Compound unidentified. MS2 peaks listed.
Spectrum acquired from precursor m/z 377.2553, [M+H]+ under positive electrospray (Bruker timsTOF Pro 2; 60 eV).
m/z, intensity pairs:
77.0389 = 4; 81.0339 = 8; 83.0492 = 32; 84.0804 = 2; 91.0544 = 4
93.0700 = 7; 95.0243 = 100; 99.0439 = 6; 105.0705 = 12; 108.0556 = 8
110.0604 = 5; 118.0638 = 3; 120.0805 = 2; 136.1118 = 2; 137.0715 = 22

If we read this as [M+H]+, the neutral should be 377.2553 - 1.0073 = 376.2480 Da.
Formula: C20H32N4O3, +1.5 ppm, RDBE 7 (one of 25 candidates at 10 ppm).
Fragment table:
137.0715 C7H9N2O+, loss of C13H24N2O2
110.0604 C6H8NO+, loss of C14H25N3O2
108.0556 C5H6N3+, loss of C15H27NO3
99.0439 C5H7O2+, loss of C15H26N4O
95.0243 C4H3N2O+, loss of C16H30N2O2
93.0700 C7H9+, loss of C13H24N4O3
91.0544 C7H7+, loss of C13H26N4O3
83.0492 C5H7O+, loss of C15H26N4O2
81.0339 C5H5O+, loss of C15H28N4O2
Output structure C(=O)(N1CCCC(N(C)C(=O)c2ccn(C(C)C)n2)C1)C1(COCC)CC1, formula C20H32N4O3.
